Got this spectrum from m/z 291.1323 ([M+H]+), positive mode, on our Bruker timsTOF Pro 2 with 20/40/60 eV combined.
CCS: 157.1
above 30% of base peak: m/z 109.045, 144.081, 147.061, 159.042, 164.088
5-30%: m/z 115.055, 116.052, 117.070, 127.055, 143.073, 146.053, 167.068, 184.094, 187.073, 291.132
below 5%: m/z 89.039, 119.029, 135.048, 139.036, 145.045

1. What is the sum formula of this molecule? C13H17F3N2O2
2. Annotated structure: CC(Cc1ccccc1C(F)(F)F)NC(=O)NCCO
3. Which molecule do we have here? 3-(2-hydroxyethyl)-1-{1-[2-(trifluoromethyl)phenyl]propan-2-yl}urea
